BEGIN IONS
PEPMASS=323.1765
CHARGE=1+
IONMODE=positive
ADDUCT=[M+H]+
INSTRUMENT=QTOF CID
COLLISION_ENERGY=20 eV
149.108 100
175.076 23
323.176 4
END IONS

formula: C20H22N2O2
precursor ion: C20H23N2O2+
fragments: 175.076 C11H11O2+; 149.108 C9H13N2+
groups: amide, phenol, benzene ring, pyridine
name: N-cyclopropyl-1-hydroxy-N-[(pyridin-2-yl)methyl]-5,6,7,8-tetrahydronaphthalene-2-carboxamide
smiles: O=C(c1ccc2c(c1O)CCCC2)N(Cc1ccccn1)C1CC1
